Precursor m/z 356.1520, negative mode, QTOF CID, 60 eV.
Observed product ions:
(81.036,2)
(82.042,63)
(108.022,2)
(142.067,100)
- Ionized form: [M-H]-
- Formula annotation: C21H19N5O
- Formula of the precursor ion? C21H18N5O-
- Predicted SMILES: O=C(Nc1ccn(CCc2ccncc2)n1)Nc1cccc2ccccc12
